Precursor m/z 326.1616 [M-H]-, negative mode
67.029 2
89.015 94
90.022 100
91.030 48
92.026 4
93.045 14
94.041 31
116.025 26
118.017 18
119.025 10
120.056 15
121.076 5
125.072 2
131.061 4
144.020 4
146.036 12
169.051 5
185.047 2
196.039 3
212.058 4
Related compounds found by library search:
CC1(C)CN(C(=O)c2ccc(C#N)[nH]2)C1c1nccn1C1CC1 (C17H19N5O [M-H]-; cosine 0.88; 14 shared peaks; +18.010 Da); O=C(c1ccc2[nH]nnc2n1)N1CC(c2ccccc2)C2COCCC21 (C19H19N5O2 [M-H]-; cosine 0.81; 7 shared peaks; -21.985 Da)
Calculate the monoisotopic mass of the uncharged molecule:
327.1695
Molecular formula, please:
C17H21N5O2
Structure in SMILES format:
COCCn1ccnc1C1N(C(=O)c2ccc(C#N)[nH]2)CC1(C)C
Instrument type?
Bruker timsTOF Pro 2
Energy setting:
60 eV
CCS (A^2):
178.2
